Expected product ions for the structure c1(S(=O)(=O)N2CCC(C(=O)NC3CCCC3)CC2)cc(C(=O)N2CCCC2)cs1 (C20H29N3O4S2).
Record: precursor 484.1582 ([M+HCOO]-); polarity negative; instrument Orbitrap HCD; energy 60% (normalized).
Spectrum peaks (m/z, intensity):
# MAJOR
44.9976
# MODERATE
180.0481 [C9H10NOS-]	259.0203
